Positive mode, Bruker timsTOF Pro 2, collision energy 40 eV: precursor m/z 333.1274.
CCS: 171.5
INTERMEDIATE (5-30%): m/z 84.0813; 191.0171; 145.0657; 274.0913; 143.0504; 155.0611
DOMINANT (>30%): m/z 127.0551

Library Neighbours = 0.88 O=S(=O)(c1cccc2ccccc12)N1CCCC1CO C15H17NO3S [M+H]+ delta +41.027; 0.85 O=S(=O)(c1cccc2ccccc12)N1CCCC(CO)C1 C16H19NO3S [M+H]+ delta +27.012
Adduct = [M+H]+
Candidate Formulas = C11H26Cl2N4OS (-0.9 ppm), C17H20N2O3S (+2.0 ppm), C12H27Cl2N2O2P (+4.2 ppm), C16H23Cl2FN2 (-6.3 ppm), C9H17ClN10O2 (-7.0 ppm); 73 CHNOPSFCl formulas within 10 ppm
Formula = C17H20N2O3S
Precursor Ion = C17H21N2O3S+
Fragments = 191.0171 C10H7O2S+; 127.0551 C10H7+; 84.0813 C5H10N+
Diagnostic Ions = 84.0813 = tetrahydropyridinium (piperidine type)
Smiles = CNC(=O)C1CCCCN1S(=O)(=O)c1cccc2ccccc12
